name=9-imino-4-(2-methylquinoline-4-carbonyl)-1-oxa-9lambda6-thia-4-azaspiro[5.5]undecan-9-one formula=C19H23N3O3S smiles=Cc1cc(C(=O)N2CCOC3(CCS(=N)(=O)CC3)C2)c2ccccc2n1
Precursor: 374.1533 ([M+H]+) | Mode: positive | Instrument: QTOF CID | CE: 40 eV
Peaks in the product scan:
high: 170.0605 [C11H8NO+] / 142.0653 [C10H8N+]. mid: 374.1536 [C19H24N3O3S+] / 309.1612 [C19H21N2O2+] / 281.1294 [C17H17N2O2+] / 213.1043 / 144.0804 [C10H10N+] / 143.0729 [C10H9N+]. low: 225.1034 [C14H13N2O+] / 199.1231 [C13H15N2+] / 199.0869 [C12H11N2O+] / 170.0978.
Ion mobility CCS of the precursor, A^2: 194.6
